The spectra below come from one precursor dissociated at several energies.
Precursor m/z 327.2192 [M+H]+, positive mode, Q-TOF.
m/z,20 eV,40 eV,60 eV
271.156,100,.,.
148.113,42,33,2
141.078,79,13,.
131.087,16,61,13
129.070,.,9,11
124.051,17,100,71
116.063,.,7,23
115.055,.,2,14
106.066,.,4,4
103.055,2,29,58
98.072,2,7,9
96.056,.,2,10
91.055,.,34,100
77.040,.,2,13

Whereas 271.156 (C15H19N4O+) is the most intense fragment under gentle conditions, 91.055 (C7H7+) prevails under harsh ones.
Candidate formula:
C19H26N4O
Which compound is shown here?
1-(1-tert-butyl-3-methyl-1H-pyrazol-5-yl)-3-[(1-phenylcyclopropyl)methyl]urea
Structure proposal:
Cc1cc(NC(=O)NCC2(c3ccccc3)CC2)n(C(C)(C)C)n1
